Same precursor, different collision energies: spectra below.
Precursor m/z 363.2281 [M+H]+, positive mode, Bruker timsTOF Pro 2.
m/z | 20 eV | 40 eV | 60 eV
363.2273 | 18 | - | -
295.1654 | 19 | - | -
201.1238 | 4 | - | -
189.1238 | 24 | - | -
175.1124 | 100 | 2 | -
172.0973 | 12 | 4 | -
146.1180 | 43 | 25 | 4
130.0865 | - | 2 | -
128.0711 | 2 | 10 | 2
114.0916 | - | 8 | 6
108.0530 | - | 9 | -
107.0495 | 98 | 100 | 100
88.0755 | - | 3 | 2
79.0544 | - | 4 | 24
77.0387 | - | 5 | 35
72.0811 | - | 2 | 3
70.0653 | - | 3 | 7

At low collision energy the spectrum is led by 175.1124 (C12H15O+); at high energy, 107.0495 (C7H7O+) takes over.
1. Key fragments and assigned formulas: 295.1654 C15H23N2O4+, 189.1238 C8H17N2O3+, 175.1124 C12H15O+, 172.0973 C8H14NO3+, 146.1180 C7H16NO2+, 107.0495 C7H7O+, 79.0544 C6H7+, 77.0387 C6H5+
2. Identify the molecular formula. C20H30N2O4
3. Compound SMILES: COCC1CN(C(=O)NCc2ccccc2OC2CCCC2)CC(C)O1
